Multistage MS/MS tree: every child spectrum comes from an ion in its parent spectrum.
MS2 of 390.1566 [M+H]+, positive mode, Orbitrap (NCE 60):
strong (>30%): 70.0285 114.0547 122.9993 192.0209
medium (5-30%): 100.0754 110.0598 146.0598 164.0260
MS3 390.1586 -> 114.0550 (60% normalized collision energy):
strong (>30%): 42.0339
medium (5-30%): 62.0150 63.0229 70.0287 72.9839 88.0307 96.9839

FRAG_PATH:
C20H25ClN3O3+ -(C15H17ClN2O)-> C5H8NO2+
Q: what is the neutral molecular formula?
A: C20H24ClN3O3
Q: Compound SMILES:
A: Cn1c(C(=O)N2CCCC(C(=O)N3CCOCC3)C2)c(Cl)c2ccccc21
